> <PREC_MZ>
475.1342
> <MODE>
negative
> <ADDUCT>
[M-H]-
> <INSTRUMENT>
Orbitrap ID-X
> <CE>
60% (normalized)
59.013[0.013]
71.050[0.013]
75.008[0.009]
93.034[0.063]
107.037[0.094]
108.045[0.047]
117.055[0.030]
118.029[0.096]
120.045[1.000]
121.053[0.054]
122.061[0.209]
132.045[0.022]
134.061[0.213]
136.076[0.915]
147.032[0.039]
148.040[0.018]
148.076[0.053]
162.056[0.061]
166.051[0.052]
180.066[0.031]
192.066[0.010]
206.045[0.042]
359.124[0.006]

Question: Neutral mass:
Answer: 476.1431
Question: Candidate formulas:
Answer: C23H31ClF2O2S2 (-1.5 ppm), C23H28ClF3O3S (+3.1 ppm), C22H24N2O10 (-3.4 ppm), C21H25ClN6O3S (+3.7 ppm); 189 CHNOPSFCl formulas within 5 ppm
Question: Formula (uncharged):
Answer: C22H24N2O10
Question: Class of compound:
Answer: Carboxylic acids and derivatives / Tetracarboxylic acids and derivatives
Question: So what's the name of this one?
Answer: BAPTA
Question: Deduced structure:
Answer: c1cccc(N(CC(=O)O)CC(=O)O)c1OCCOc1ccccc1N(CC(=O)O)CC(=O)O
